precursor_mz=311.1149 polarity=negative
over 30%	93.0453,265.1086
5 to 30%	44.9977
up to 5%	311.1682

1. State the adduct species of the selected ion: [M+HCOO]-
2. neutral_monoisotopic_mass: 266.1168
3. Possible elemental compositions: C15H14N4O (-0.2 ppm), C15H22S2 (+1.5 ppm), C14H18O5 (+4.8 ppm); 10 CHNOPSFCl formulas within 5 ppm
4. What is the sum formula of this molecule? C15H14N4O
5. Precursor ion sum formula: C16H15N4O3-
6. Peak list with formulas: 265.1086 C15H13N4O-; 93.0453 C5H5N2-
7. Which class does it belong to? Indoles and derivatives / N-alkylindoles
8. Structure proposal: Cn1ccc2cc(NC(=O)Nc3cccnc3)ccc21
9. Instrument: Orbitrap ID-X
10. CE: 15% (normalized)
